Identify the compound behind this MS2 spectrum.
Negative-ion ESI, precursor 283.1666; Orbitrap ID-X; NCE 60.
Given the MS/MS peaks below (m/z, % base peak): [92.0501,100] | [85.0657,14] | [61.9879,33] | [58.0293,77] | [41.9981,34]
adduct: [M-H]-
formula: C14H24N2O4
smiles: CCC(CC)OC1C=C(C(=O)O)CC(N)C1NC(C)=O
name: Oseltamivir acid
